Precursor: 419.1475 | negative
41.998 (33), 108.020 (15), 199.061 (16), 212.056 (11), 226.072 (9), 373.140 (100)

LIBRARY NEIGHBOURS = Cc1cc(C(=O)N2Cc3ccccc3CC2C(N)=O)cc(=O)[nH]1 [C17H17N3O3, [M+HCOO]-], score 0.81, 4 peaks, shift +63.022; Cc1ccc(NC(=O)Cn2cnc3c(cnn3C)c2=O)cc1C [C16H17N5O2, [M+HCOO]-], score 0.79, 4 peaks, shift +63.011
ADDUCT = [M+HCOO]-
NEUTRAL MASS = 374.1491
FORMULA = C20H18N6O2
FRAGMENTS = 373.140 C20H17N6O2-, 41.998 CNO-
DIAGNOSTIC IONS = 41.998 = cyanate
CLASS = Anilides
SMILES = Cc1ccc(C)c(NC(=O)Cn2cnc(-c3noc(-c4ccncc4)n3)c2)c1
INSTRUMENT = Orbitrap ID-X
COLLISION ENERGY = stepped or merged NCE 15/20/60
